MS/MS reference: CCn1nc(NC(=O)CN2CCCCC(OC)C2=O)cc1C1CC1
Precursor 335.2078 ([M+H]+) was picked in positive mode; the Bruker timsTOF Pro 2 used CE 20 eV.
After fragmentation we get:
  128.1076: 64 (C7H14NO+)
  152.1190: 999 (C8H14N3+)
  156.1024: 149 (C8H14NO2+)
  184.0973: 508 (C9H14NO3+)
  335.2088: 589 (C17H27N4O3+)
Collision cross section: 184.8
